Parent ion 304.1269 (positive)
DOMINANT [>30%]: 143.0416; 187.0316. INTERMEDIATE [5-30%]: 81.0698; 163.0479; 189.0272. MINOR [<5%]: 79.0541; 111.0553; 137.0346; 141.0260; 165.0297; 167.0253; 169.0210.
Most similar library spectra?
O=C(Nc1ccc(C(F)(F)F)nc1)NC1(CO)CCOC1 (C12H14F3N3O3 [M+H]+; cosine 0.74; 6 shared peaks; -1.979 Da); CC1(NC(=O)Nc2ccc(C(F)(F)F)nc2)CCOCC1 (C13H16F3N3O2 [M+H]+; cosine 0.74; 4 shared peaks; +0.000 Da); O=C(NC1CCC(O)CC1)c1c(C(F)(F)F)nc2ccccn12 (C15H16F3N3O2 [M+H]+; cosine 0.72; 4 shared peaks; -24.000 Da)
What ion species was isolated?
[M+H]+
Candidate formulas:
C13H16F3N3O2 (+0.5 ppm), C8H22FN5O2S2 (-0.9 ppm), C11H13N9O2 (+1.3 ppm), C16H18FN3S (-3.0 ppm), C9H18N7O3P (-4.1 ppm); 18 CHNOPSFCl formulas within 5 ppm
Formula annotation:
C13H16F3N3O2
Ion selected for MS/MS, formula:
C13H17F3N3O2+
Which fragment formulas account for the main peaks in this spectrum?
189.0272 C7H4F3N2O+; 163.0479 C6H6F3N2+; 143.0416 C6H5F2N2+; 81.0698 C6H9+
Calc. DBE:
6
Proposed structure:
O=C(Nc1ccc(C(F)(F)F)nc1)NC1(CO)CCCC1
Instrument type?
Orbitrap ID-X
Energy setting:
60% (normalized)
